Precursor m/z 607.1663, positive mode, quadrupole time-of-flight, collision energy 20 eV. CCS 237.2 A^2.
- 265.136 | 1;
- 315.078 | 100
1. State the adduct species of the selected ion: [2M+Na]+
2. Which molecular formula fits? C14H16N2O3S
3. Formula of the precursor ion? C28H32N4NaO6S2+
4. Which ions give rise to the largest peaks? 315.078 C14H16N2NaO3S+
5. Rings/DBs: 8
